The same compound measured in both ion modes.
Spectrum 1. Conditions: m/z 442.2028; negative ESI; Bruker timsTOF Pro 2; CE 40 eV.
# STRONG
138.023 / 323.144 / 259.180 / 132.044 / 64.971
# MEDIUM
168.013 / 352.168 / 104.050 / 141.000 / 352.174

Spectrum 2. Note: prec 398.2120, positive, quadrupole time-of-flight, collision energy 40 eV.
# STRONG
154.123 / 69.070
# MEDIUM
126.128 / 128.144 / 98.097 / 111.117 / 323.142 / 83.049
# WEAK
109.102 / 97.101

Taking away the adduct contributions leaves 397.2046 from 442.2028 as [M+HCOO]-, 397.2047 from 398.2120 as [M+H]+.
Formula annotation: C19H31N3O4S
Main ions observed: from the [M+HCOO]- precursor, 323.144 C16H23N2O3S-, 259.180 C16H23N2O-, 138.023 C3H8NO3S-, 132.044 C8H6NO-, 64.971 HO2S-
In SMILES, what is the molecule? CN(CCO)S(=O)(=O)c1ccccc1CNC(=O)N1CC(CC)CCC1C
